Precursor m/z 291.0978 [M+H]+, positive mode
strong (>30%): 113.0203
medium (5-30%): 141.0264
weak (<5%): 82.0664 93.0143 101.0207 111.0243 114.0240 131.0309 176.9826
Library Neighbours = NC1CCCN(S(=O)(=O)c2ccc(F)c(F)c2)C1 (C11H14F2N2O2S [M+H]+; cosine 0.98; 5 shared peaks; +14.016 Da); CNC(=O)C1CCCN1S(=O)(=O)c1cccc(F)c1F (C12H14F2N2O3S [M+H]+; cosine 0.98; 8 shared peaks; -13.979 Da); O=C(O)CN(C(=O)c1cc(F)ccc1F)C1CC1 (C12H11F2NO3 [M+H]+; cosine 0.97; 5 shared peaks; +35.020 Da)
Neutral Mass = 290.0901
Formula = C12H16F2N2O2S
Smiles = Fc1cc(S(=O)(=O)N2CCCC(NC)C2)ccc1F
Instrument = Bruker timsTOF Pro 2
Collision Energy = 60 eV
Ccs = 161.2
